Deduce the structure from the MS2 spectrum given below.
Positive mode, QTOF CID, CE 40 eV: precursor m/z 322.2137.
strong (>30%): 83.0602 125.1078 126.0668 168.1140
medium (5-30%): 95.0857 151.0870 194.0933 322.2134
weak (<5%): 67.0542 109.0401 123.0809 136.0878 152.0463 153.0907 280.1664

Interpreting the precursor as [M+H]+ gives M = 322.2137 - 1.0073, i.e. 321.2064 Da.
Tolerance 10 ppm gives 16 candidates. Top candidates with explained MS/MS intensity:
C10H27N9OS +1.5 ppm, 71%
C17H27N3O3 +3.7 ppm, 78%
C11H28N7O2P +6.9 ppm, 65%
The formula C17H27N3O3 best accounts for the observed fragments, at +3.7 ppm and RDBE 6.
Product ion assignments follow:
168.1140 C8H14N3O+, loss of C9H14O2
126.0668 C5H8N3O+, loss of C12H20O2
125.1078 C7H13N2+, loss of C10H15NO3
95.0857 C7H11+, loss of C10H17N3O3
83.0602 C4H7N2+, loss of C13H21NO3
Annotation: COC(=O)C1CCCCC1(C)NC(=O)c1cc(C(C)C)nn1C, C17H27N3O3
